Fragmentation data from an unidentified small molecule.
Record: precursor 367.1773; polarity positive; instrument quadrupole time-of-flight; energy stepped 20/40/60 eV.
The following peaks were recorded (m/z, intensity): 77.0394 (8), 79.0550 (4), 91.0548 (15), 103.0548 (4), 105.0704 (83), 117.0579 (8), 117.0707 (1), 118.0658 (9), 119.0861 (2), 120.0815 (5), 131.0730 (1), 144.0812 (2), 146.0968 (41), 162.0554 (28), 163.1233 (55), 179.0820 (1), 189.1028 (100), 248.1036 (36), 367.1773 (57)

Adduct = [M+H]+
Formula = C20H22N4O3
Smiles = C(CN1Cc2ccccc2C1)NC(=O)NCCn1c(=O)oc2ccccc21
Name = 3-[2-(2,3-dihydro-1H-isoindol-2-yl)ethyl]-1-[2-(2-oxo-2,3-dihydro-1,3-benzoxazol-3-yl)ethyl]urea
